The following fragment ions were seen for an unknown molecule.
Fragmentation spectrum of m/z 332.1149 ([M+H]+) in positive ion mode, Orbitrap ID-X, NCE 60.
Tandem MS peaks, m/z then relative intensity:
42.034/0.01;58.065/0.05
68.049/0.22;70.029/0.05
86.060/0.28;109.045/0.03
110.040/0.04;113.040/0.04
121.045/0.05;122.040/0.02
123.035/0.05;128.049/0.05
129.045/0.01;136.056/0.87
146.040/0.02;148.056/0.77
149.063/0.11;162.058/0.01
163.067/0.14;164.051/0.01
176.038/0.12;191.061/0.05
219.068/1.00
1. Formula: C15H14FN5O3
2. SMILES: Cc1c(N2C(=O)C3CC(O)CN3C2=O)nnn1-c1ccc(F)cc1
